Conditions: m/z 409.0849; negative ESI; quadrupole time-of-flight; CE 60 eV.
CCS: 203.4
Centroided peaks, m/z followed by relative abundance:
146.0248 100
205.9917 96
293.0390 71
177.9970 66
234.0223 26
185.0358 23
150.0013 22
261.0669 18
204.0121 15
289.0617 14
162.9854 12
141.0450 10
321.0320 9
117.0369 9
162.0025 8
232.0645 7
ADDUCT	[M-H]-
CANDIDATE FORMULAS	C21H18N2O5S (-3.6 ppm), C16H21ClF6OS (+3.9 ppm), C13H18Cl2F2N8O (-6.6 ppm), C17H17ClF2N6S (+7.3 ppm), C11H19ClN8O5S (+8.3 ppm); 245 CHNOPSFCl formulas within 10 ppm
FORMULA	C21H18N2O5S
PRECURSOR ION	C21H17N2O5S-
SMILES	COC(=O)Cc1ccccc1C(=O)Nc1nc(-c2ccc3c(c2)OCCO3)cs1
NAME	methyl 2-(2-{[4-(2,3-dihydro-1,4-benzodioxin-6-yl)-1,3-thiazol-2-yl]carbamoyl}phenyl)acetate
